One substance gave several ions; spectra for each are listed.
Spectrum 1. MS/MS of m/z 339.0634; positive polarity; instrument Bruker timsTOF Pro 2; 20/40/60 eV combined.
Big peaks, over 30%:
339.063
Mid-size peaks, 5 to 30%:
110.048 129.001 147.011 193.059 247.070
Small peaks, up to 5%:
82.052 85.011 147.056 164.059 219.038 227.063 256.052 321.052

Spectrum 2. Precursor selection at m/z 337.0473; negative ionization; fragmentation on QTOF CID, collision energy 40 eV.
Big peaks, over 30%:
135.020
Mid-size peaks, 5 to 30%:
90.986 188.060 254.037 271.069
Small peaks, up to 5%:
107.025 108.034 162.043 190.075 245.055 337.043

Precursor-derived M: 338.0561 from 339.0634 as [M+H]+, 338.0546 from 337.0473 as [M-H]-.
Q: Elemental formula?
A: C12H13F3N2O4S
Q: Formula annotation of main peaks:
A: from the [M+H]+ precursor, 247.070 C10H10F3N2O2+, 193.059 C7H8F3N2O+, 147.011 C5H7O3S+, 129.001 C5H5O2S+, 110.048 C5H6N2O+
Q: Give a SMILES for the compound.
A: O=C(Nc1ccc(OCC(F)(F)F)nc1)C1CCS(=O)(=O)C1
